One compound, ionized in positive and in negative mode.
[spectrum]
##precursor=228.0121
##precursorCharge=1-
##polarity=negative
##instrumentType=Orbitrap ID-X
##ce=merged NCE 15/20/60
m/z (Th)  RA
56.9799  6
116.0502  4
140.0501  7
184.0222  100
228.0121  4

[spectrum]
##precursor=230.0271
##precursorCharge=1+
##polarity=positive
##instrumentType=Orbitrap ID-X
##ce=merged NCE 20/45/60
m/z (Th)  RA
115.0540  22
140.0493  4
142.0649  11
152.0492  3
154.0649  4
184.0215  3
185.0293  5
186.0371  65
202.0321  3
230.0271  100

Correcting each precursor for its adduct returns 229.0194 from 228.0121 as [M-H]-; 229.0198 from 230.0271 as [M+H]+.
Formula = C12H7NO2S
Fragments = from the [M-H]- precursor, 184.0222 C11H6NS-
Class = Organoheterocyclic compounds / Quinolines and derivatives
Name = Thieno[2,3-b]quinoline-2-carboxylic acid
Smiles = O=C(O)c1cc2cc3ccccc3nc2s1
